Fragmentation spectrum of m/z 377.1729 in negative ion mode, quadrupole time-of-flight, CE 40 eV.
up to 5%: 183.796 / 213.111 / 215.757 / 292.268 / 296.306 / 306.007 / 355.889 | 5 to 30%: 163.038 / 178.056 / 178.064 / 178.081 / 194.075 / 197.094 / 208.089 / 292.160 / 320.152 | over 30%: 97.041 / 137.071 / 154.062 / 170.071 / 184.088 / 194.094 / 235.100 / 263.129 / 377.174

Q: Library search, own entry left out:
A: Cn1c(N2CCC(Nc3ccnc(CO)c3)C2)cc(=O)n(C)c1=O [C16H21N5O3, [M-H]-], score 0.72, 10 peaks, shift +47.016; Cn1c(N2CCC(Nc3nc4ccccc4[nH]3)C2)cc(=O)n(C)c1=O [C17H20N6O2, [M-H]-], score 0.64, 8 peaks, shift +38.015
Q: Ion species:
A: [M-H]-
Q: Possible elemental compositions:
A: C20H22N6O2 (-0.7 ppm), C19H27ClN4O2 (-5.5 ppm), C9H28Cl2N10O2 (+7.4 ppm); 80 CHNOPSFCl formulas within 10 ppm
Q: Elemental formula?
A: C20H22N6O2
Q: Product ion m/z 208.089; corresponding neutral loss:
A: C7H11N3O2
Q: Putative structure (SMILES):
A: Cn1c(N2CCC(Nc3ccc(-c4ccncc4)cn3)C2)cc(=O)n(C)c1=O
